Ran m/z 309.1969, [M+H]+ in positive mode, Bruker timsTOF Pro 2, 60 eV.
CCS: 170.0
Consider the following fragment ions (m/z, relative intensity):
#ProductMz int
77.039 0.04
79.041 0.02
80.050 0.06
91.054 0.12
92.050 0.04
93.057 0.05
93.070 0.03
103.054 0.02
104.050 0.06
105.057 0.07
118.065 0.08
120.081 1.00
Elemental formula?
C20H24N2O
Output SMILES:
CC(CNC(=O)C1(Cc2ccccc2)CCC1)c1ccncc1
